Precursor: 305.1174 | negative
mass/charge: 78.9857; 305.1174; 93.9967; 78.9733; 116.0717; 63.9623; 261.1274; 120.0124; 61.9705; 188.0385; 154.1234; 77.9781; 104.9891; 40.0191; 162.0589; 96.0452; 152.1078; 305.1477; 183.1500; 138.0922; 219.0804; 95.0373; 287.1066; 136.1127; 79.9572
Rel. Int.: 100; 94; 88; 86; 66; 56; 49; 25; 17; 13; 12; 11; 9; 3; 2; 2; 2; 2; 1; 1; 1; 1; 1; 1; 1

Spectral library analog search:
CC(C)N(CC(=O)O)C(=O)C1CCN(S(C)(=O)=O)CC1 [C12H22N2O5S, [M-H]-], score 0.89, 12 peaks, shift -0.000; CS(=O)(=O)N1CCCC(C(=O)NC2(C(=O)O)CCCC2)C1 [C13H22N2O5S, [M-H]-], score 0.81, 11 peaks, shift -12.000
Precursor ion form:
[M-H]-
Formula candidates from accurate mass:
C14H19N4O2P (+0.4 ppm), C12H22N2O5S (-0.9 ppm), C14H23ClO5 (+4.2 ppm); 21 CHNOPSFCl formulas within 5 ppm
Provide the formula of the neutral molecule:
C12H22N2O5S
Which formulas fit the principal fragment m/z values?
261.1274 C11H21N2O3S-; 120.0124 C3H6NO2S-; 116.0717 C5H10NO2-; 93.9967 CH4NO2S-; 78.9857 CH3O2S-; 78.9733 HNO2S-; 63.9623 O2S-; 61.9705 NOS-
Putative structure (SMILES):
CCCN(CC(=O)O)C(=O)C1CCN(S(C)(=O)=O)CC1
Instrument:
Orbitrap ID-X, MSn scans merged into one pseudo-MS2
CE:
NCE 20/30/40/60 merged
